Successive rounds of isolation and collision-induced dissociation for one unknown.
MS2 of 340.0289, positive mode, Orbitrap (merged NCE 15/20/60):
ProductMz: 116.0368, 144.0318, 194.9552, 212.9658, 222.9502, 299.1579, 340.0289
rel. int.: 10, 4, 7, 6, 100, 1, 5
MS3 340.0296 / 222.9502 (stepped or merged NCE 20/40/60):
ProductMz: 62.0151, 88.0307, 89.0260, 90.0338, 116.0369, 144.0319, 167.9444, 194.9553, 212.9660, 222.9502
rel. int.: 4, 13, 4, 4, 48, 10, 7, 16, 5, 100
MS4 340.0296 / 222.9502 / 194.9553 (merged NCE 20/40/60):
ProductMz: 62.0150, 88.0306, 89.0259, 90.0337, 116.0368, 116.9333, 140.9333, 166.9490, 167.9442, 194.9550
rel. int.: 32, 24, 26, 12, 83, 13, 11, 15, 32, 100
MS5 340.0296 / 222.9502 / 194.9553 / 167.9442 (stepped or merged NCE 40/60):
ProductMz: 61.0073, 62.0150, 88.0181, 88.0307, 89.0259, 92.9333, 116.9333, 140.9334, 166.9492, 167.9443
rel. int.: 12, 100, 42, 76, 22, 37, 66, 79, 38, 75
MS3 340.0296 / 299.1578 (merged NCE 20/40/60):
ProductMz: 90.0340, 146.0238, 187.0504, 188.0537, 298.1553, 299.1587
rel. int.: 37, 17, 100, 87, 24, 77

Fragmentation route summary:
C13H15BrN3O3+, minus C5H11NO2 gives C8H4BrN2O+, minus CO gives C7H4BrN2+, minus CHN gives C6H3BrN+
{"adduct": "[M+H]+", "formula": "C13H14BrN3O3", "smiles": "O=C(NCC1COCCO1)c1cnn2cccc(Br)c12"}
